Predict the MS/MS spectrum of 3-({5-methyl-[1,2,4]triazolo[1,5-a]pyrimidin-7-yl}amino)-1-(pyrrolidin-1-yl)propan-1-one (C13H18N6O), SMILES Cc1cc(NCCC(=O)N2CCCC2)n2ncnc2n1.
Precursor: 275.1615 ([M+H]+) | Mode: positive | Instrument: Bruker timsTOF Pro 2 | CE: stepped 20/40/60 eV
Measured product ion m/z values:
- 98.0607 / 14 C5H8NO+
- 108.0559 / 2
- 109.0518 / 5
- 126.0921 / 28 C7H12NO+
- 150.0780 / 3 C6H8N5+
- 162.0784 / 60 C7H8N5+
- 204.0888 / 10 C9H10N5O+
- 275.1623 / 100 C13H19N6O+
CCS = 166.5
